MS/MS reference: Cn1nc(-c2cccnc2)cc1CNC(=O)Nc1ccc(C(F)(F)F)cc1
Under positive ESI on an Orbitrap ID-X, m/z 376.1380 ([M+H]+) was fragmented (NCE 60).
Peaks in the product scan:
Ion m/z: 142.046, 160.087, 172.087, 173.095, 189.114, 215.093
height: 60, 4, 34, 14, 41, 100
